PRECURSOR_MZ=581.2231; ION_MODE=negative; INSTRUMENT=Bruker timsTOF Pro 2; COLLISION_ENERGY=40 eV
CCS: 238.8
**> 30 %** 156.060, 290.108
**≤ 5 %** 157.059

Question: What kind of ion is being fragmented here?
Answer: [2M-H]-
Question: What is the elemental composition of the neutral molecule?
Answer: C13H17N5OS
Question: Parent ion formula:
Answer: C26H33N10O2S2-
Question: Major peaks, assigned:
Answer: 290.108 C13H16N5OS-; 156.060 C6H10N3S-
Question: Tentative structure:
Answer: CC(C)(C)c1nsc(NC(=O)NCc2cccnc2)n1
